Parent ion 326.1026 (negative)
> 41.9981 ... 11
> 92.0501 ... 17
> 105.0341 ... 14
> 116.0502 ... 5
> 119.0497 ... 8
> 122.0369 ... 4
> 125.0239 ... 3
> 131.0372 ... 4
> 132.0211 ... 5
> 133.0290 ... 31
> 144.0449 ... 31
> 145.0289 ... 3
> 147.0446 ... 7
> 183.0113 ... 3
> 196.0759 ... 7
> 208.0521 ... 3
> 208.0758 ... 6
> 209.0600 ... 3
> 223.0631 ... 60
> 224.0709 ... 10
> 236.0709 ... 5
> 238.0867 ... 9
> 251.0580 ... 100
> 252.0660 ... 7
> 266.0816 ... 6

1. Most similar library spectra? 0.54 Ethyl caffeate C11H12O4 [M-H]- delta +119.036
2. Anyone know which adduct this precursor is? [M-H]-
3. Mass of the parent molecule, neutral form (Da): 327.1107
4. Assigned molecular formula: C18H17NO5
5. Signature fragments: 41.9981 = cyanate
6. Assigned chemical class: Cinnamic acids and derivatives / Cinnamic acid amides
7. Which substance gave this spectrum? tranilast
8. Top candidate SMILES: COc1ccc(C=CC(=O)Nc2ccccc2C(=O)O)cc1OC
9. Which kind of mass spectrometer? Orbitrap ID-X
10. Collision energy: NCE 60
